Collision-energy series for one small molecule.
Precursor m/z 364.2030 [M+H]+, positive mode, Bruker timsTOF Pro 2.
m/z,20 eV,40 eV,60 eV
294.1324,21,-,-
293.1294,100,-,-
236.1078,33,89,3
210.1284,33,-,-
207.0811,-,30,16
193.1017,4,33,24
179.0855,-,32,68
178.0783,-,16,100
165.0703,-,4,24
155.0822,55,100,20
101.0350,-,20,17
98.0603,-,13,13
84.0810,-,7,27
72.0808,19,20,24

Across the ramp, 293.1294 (C18H17N2O2+) is the base peak at the low end and 178.0783 (C14H10+) at the high end.
FRAGMENTS: 293.1294 C18H17N2O2+, 236.1078 C16H14NO+, 210.1284 C15H16N+, 207.0811 C15H11O+, 193.1017 C15H13+, 179.0855 C14H11+, 178.0783 C14H10+, 165.0703 C13H9+
FORMULA: C22H25N3O2
SMILES: O=C(CNC(=O)N1CC=C(c2cccc3ccccc23)CC1)N1CCCC1
